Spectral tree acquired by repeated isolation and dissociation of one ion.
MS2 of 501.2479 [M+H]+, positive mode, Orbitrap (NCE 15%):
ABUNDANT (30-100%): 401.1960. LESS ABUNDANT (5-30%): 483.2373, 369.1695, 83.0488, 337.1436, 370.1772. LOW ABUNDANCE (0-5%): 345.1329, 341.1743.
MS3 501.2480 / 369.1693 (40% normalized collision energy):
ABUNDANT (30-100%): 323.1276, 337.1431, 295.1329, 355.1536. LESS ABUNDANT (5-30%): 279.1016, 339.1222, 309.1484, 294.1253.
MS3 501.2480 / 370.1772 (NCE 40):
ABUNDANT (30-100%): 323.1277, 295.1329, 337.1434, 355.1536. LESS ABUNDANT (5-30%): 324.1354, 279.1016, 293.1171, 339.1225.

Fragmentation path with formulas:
C28H37O8+, minus C6H12O3 gives C22H25O5+
C28H37O8+, minus C6H11O3 gives C22H26O5+
formula: C28H36O8
class: Phenylpropanoids and polyketides > Tannins
np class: Shikimates and Phenylpropanoids; Lignans; Dibenzocyclooctadienes lignans
smiles: CC=C(C)C(=O)Oc1c(OC)c(OC)cc2c1-c1c(cc(OC)c(OC)c1OC)CC(C)(O)C(C)C2
reported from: Schisandra chinensis
